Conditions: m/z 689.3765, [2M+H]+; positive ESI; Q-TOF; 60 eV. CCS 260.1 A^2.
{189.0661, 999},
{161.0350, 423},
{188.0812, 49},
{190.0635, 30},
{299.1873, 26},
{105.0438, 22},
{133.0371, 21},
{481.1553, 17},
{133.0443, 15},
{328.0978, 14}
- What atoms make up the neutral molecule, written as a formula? C18H24N4O3
- Formula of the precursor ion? C36H49N8O6+
- What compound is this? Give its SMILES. CCOc1nc2cc(C(=O)NC3C(=O)NCC3(CC)CC)ccc2[nH]1
